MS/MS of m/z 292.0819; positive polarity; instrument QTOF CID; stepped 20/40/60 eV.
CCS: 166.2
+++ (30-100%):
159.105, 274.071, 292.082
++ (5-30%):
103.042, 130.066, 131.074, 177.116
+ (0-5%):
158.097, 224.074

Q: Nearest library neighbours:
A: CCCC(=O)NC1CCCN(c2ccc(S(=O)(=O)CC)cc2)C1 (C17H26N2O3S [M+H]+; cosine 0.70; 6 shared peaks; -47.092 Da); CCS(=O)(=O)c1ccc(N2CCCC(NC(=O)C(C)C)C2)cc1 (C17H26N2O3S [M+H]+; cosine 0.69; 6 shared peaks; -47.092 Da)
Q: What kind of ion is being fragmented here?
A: [M+H]+
Q: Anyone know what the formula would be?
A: C12H15F2NO3S
Q: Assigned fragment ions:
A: 274.071 C12H14F2NO2S+; 131.074 C9H9N+; 103.042 C7H5N+
Q: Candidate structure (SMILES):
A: c1(N2CCCC(O)C2)ccc(S(=O)(=O)C(F)F)cc1
